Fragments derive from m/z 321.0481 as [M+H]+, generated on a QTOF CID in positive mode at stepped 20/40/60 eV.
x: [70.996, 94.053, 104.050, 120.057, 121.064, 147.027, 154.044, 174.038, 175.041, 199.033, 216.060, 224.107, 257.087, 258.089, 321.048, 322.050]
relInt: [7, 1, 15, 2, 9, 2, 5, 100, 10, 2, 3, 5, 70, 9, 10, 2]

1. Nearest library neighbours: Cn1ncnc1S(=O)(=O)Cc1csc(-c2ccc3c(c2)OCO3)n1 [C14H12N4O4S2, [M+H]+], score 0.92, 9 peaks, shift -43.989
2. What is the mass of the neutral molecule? 320.0402
3. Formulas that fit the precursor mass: C13H9F5N2S (+0.5 ppm), C13H12N4O2S2 (+2.0 ppm), C14H12ClF3O3 (-5.9 ppm), C10H14Cl2N6S (+9.5 ppm); 99 CHNOPSFCl formulas within 10 ppm
4. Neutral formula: C13H12N4O2S2
5. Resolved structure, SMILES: Cn1cnnc1S(=O)(=O)Cc1csc(-c2ccccc2)n1
6. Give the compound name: 4-methyl-3-[(2-phenyl-1,3-thiazol-4-yl)methanesulfonyl]-4H-1,2,4-triazole
